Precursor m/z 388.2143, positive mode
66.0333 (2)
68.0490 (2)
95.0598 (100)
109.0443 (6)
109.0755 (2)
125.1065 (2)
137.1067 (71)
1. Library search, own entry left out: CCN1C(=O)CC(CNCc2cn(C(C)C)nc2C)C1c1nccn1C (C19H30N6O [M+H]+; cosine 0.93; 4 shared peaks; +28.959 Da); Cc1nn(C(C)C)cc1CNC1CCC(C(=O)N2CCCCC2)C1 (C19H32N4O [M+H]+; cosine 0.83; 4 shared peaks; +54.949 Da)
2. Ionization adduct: [M+H]+
3. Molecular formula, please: C20H26FN5O2
4. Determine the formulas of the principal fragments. 137.1067 C8H13N2+, 109.0443 C7H6F+, 95.0598 C5H7N2+
5. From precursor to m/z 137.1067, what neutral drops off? C12H14FN3O2
6. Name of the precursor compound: 2-{3-[(4-FLUOROPHENYL)METHYL]-2-OXOIMIDAZOLIDIN-1-YL}-N-[(3-METHYL-1-PROPYL-1H-PYRAZOL-4-YL)METHYL]ACETAMIDE
7. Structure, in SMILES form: CCCn1cc(CNC(=O)CN2CCN(Cc3ccc(F)cc3)C2=O)c(C)n1
8. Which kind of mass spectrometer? Orbitrap ID-X
9. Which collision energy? NCE 60
